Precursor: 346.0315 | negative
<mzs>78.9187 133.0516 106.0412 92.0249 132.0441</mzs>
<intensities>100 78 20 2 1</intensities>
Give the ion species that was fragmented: [M-H]-
Which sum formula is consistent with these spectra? C14H14BrN5O
Major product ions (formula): 133.0516 C6H5N4-, 78.9187 Br-
Informative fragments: 78.9187 = bromide
Which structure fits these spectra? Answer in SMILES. N(Cc1cc(Br)ccc1OC)c1ccc2nnc(C)n2n1
Library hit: N-[(5-bromo-2-methoxyphenyl)methyl]-3-methyl-[1,2,4]triazolo[4,3-b]pyridazin-6-amine
Instrument: Bruker timsTOF Pro 2
Energy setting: 40 eV
CCS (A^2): 174.8
